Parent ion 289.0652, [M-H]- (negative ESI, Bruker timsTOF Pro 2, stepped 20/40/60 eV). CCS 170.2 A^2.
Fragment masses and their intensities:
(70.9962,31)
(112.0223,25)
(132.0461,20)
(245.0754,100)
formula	C14H14N2O3S
smiles	Cc1nc(C)c(C(=O)Nc2cccc(CC(=O)O)c2)s1
